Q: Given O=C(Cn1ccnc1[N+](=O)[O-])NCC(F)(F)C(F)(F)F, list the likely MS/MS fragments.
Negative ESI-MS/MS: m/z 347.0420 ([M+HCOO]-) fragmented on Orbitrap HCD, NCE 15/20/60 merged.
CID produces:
45.993|100 "NO2-", 96.020|23 "C3H2N3O-", 112.015|43 "C3H2N3O2-", 125.047|82 "C4H5N4O-", 126.050|26, 254.035|17 "C8H5F5N3O-", 301.036|53 "C8H6F5N4O3-"
